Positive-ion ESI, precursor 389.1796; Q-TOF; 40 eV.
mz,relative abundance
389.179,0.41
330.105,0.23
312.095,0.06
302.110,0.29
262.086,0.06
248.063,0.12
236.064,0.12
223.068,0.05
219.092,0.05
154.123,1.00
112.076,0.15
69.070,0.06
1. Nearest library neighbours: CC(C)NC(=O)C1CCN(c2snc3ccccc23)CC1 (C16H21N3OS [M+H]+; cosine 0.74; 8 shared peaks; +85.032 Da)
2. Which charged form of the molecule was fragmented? [M+H]+
3. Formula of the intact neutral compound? C20H22F2N4O2
4. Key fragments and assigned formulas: 330.105 C17H14F2N3O2+, 312.095 C17H12F2N3O+, 302.110 C16H14F2N3O+, 248.063 C12H8F2N3O+, 236.064 C11H8F2N3O+, 154.123 C9H16NO+, 112.076 C6H10NO+, 69.070 C5H9+
5. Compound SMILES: CCCNC(=O)C1CCN(c2c(C#N)cnc3ccc(OC(F)F)cc23)CC1
